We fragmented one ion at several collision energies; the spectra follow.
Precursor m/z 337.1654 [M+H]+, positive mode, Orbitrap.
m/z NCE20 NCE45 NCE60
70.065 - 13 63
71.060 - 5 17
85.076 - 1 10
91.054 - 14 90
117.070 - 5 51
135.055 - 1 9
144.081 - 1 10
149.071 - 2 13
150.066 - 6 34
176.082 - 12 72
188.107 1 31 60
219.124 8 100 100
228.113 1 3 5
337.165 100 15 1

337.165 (C19H21N4O2+) is most intense at low collision energy but is overtaken by 219.124 (C11H15N4O+) at high collision energy.
{"fragments": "219.124 C11H15N4O+; 188.107 C12H14NO+; 176.082 C9H10N3O+; 150.066 C7H8N3O+; 91.054 C7H7+; 70.065 C4H8N+", "formula": "C19H20N4O2", "smiles": "Cc1ccc2oc(N3CCN(C(=O)Cc4ccccc4)CC3)nc2n1"}
